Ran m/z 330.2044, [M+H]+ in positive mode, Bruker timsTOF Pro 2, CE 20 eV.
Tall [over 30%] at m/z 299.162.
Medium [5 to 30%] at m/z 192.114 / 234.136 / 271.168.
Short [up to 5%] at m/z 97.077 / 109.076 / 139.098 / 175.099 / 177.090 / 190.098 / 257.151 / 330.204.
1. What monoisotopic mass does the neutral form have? 329.1964
2. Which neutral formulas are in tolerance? C15H27F4NO2 (-2.0 ppm), C16H23N7O (+2.2 ppm), C12H28FN3O6 (+2.8 ppm), C14H28N5O2P (-2.9 ppm), C11H23F4N7 (+6.1 ppm); 23 CHNOPSFCl formulas within 10 ppm
3. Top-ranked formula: C16H23N7O
4. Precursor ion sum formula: C16H24N7O+
5. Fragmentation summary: 299.162 C15H19N6O+; 271.168 C14H19N6+; 234.136 C11H16N5O+; 192.114 C10H14N3O+
6. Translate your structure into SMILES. Cc1c(C2C(NCc3nc(C4CC4)n[nH]3)CC(=O)N2C)cnn1C
